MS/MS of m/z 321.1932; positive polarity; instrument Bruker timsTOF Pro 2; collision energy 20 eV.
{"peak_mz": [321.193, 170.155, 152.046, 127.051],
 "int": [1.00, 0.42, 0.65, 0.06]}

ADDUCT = [M+H]+
FORMULA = C16H24N4O3
PRECURSOR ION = C16H25N4O3+
FRAGMENTS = 170.155 C10H20NO+, 152.046 C6H6N3O2+, 127.051 C5H7N2O2+
SMILES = COc1nccc(NC(=O)N2CCOC(C3CCCCC3)C2)n1
NAME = 2-cyclohexyl-N-(2-methoxypyrimidin-4-yl)morpholine-4-carboxamide
